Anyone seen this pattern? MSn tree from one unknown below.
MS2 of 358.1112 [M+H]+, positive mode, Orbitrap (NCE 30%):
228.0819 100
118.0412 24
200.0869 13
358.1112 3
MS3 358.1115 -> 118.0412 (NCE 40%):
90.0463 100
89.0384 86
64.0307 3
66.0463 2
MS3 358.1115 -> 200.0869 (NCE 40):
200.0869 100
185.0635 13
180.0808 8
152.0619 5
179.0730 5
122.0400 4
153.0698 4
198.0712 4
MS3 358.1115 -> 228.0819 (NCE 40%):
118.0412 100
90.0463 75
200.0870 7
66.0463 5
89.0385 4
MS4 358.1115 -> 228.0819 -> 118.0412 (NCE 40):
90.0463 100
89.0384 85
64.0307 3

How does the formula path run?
C19H18ClFN3O+ -(C6H7ClN2O)-> C13H11FN+
C19H18ClFN3O+ -(C5H7ClN2)-> C14H11FNO+ -(C6H5FN)-> C8H6O+
Formula: C19H17ClFN3O
Name: 4-[(4-chloro-3,5-dimethyl-1H-pyrazol-1-yl)methyl]-N-(2-fluorophenyl)benzamide
Smiles: Cc1nn(Cc2ccc(C(=O)Nc3ccccc3F)cc2)c(C)c1Cl
